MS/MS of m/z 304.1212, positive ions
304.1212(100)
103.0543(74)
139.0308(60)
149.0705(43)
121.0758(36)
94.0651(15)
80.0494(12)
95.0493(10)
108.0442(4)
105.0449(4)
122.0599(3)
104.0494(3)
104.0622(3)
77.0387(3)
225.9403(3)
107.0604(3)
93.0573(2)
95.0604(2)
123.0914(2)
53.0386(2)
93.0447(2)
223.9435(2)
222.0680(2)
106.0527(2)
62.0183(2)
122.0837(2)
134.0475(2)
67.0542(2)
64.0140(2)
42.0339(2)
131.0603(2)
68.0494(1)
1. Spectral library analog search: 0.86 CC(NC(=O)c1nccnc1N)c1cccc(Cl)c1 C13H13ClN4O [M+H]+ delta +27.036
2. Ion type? [M+H]+
3. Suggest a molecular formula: C16H18ClN3O
4. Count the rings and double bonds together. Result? 9
5. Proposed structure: Cn1cc(C2CC2C(=O)NCCc2ccc(Cl)cc2)cn1
6. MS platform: Orbitrap ID-X
7. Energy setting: merged NCE 20/45/60
